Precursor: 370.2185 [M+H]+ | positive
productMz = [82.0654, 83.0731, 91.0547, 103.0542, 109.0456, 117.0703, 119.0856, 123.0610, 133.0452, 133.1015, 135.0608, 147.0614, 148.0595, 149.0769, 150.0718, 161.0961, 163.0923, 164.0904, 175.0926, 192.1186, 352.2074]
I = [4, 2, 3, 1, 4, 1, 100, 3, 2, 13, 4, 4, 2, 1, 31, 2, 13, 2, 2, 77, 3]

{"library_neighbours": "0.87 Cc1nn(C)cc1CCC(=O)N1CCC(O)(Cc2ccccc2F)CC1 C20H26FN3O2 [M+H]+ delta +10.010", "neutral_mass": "369.2104", "candidate_formulas": "C14H31N3O8 (+0.3 ppm), C20H29F2NO3 (-0.9 ppm), C23H28FNO2 (+2.2 ppm), C12H28FN7O5 (-6.4 ppm), C16H33F2N3S2 (+7.7 ppm); 38 CHNOPSFCl formulas within 10 ppm", "formula": "C23H28FNO2", "groups": "amide, alcohol, benzene ring, piperidine, aryl fluoride", "smiles": "Cc1ccc(CCC(=O)N2CCC(O)(Cc3cccc(F)c3)CC2)c(C)c1", "instrument": "Bruker timsTOF Pro 2", "collision_energy": "40 eV", "ccs": "192.2"}
